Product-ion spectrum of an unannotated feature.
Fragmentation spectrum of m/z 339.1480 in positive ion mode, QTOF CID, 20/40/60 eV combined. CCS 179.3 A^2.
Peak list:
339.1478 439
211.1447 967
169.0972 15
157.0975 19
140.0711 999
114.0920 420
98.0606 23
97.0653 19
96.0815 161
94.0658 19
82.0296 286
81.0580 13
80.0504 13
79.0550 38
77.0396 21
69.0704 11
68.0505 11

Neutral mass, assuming [M+H]+: 339.1480 - 1.0073 = 338.1407 Da.
Mass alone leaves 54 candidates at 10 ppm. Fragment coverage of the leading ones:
C15H22N4O3S -1.6 ppm, 100%
C12H20F2N4O5 +1.6 ppm, 100%
C13H16F2N8O -2.3 ppm, 100%
C17H23ClN2O3 +3.0 ppm, 100%
C16H23N2O4P +3.5 ppm, 100%
Both C17H23ClN2O3 and C15H22N4O3S account for the product ions equally. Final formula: C17H23ClN2O3 (+3.0 ppm, RDBE 7).
What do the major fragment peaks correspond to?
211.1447 C11H19N2O2+, loss of C6H5ClO
140.0711 C7H10NO2+, loss of C10H14ClNO
114.0920 C6H12NO+, loss of C11H12ClNO2
96.0815 C6H10N+, loss of C11H14ClNO3
82.0296 C4H4NO+, loss of C13H20ClNO2
79.0550 C6H7+, loss of C11H17ClN2O3
Annotated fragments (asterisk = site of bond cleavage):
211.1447 *C(CC)CNC(=O)N1CC2CCC(C1)O2
140.0711 *C(=O)N1CC2CCC(C1)O2
114.0920 *N1CC2CCC(C1)O2
79.0550 *c1ccccc1*
Candidate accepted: CCC(CNC(=O)N1CC2CCC(C1)O2)Oc1ccccc1Cl, C17H23ClN2O3.
